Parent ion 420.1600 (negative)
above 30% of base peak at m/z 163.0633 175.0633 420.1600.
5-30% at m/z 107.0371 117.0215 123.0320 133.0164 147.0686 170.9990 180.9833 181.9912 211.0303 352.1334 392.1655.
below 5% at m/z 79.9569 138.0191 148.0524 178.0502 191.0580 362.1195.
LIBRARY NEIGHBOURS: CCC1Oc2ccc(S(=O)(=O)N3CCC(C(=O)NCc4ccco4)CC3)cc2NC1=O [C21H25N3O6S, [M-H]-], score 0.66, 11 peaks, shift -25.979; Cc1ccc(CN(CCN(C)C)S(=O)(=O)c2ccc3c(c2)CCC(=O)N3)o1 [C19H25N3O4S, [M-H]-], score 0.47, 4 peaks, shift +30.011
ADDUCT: [M-H]-
FORMULA: C20H27N3O5S
SMILES: CCC1Oc2ccc(S(=O)(=O)N3CCC(C(=O)N4CCCC4)CC3)cc2NC1=O
NAME: 2-ETHYL-6-{[4-(PYRROLIDINE-1-CARBONYL)PIPERIDIN-1-YL]SULFONYL}-3,4-DIHYDRO-2H-1,4-BENZOXAZIN-3-ONE
INSTRUMENT: Orbitrap ID-X
COLLISION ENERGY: NCE 20/60 merged
